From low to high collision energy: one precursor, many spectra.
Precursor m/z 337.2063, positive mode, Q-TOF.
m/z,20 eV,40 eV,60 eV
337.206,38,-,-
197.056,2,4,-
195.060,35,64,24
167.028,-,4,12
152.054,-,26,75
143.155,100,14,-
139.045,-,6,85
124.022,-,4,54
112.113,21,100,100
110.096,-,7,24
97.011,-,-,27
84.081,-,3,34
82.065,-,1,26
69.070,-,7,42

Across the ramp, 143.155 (C8H19N2+) is the base peak at the low end and 112.113 (C7H14N+) at the high end.
adduct: [M+H]+
fragments: 195.060 C9H11N2OS+, 167.028 C7H7N2OS+, 152.054 C8H10NS+, 143.155 C8H19N2+, 139.045 C7H9NS+, 124.022 C6H6NS+, 112.113 C7H14N+, 110.096 C7H12N+
formula: C17H28N4OS
smiles: C1CN(C)CC(C)C1N(C)C(=O)NCCc1nc(C2CC2)cs1
